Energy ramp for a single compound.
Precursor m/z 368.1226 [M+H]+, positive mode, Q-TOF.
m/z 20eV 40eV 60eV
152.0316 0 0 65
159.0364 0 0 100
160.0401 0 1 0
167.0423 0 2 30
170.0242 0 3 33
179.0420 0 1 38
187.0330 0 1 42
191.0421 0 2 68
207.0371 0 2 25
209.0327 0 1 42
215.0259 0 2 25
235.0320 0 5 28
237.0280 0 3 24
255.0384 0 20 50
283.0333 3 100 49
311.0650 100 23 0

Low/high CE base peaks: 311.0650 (C14H10F3N2O3+) / 159.0364 (C6H5F2N2O+).
{"fragments": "311.0650 C14H10F3N2O3+, 283.0333 C12H6F3N2O3+, 255.0384 C11H6F3N2O2+, 237.0280 C11H4F3N2O+, 209.0327 C10H4F3N2+, 207.0371 C7H6F3N2O2+, 191.0421 C10H5F2N2+, 167.0423 C5H6F3N2O+", "formula": "C17H16F3N3O3", "smiles": "CCOC(=O)c1cnn(-c2ccc(C(=O)NC3CC3)cc2)c1C(F)(F)F"}
